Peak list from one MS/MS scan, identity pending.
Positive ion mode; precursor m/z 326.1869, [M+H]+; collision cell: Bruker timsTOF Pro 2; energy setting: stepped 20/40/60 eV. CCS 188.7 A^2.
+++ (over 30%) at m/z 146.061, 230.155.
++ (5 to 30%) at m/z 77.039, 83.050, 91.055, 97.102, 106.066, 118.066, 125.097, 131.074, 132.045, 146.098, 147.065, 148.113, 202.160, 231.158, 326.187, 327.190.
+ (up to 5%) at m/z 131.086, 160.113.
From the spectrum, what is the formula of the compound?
C19H23N3O2
Compound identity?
2,2,3,3-tetramethyl-N-{3-[(2-oxo-1,2-dihydropyrimidin-1-yl)methyl]phenyl}cyclopropane-1-carboxamide
Deduced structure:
CC1(C)C(C(=O)Nc2cccc(Cn3cccnc3=O)c2)C1(C)C
